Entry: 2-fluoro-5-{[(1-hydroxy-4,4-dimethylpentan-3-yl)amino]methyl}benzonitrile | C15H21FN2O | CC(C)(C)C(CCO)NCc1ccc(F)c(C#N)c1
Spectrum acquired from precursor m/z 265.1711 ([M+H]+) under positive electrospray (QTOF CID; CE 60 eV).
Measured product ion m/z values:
LOW ABUNDANCE (up to 5%): 69.0700 [C5H9+], 83.0289, 102.0340 [C7H4N+]
LESS ABUNDANT (5 to 30%): 108.0245, 114.0343 [C8H4N+]
ABUNDANT (over 30%): 107.0294 [C7H4F+], 134.0406 [C8H5FN+]
